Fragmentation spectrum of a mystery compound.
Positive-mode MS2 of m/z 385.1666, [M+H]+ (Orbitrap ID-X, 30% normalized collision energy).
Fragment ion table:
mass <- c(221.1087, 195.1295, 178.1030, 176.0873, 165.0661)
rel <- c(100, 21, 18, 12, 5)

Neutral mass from [M+H]+: 385.1666 - 1.0073 = 384.1593 Da.
Elemental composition C20H21FN4O3 (-1.2 ppm, RDBE 12), picked from 48 formulas within 5 ppm.
Product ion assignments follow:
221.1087 C12H14FN2O+, loss of C8H8N2O2
195.1295 C11H16FN2+, loss of C9H6N2O3
178.1030 C11H13FN+, loss of C9H9N3O3
176.0873 C11H11FN+, loss of C9H11N3O3
165.0661 C8H9N2O2+, loss of C12H13FN2O
Possible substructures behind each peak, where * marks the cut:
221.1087 *C(=O)NCC1CCN(c2ccc(F)cc2)C1
195.1295 *NCC1CCN(c2ccc(F)cc2)C1
178.1030 *CC1CCN(c2ccc(F)cc2)C1
176.0873 *CC1CCN(c2ccc(F)cc2)C1
The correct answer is 1-{[1-(4-fluorophenyl)pyrrolidin-3-yl]methyl}-3-(3-methyl-2-oxo-2,3-dihydro-1,3-benzoxazol-6-yl)urea, C20H21FN4O3, SMILES C1CC(CNC(=O)Nc2ccc3c(c2)oc(=O)n3C)CN1c1ccc(F)cc1.
